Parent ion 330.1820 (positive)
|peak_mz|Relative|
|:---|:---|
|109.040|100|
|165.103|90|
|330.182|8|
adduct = [M+H]+
neutral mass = 329.1739
formula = C18H23N3O3
smiles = CCC(C)n1nc(C(=O)N2CCOc3ccc(OC)cc32)cc1C
name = 4-[1-(butan-2-yl)-5-methyl-1H-pyrazole-3-carbonyl]-6-methoxy-3,4-dihydro-2H-1,4-benzoxazine
instrument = Bruker timsTOF Pro 2
collision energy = stepped 20/40/60 eV
ccs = 178.5
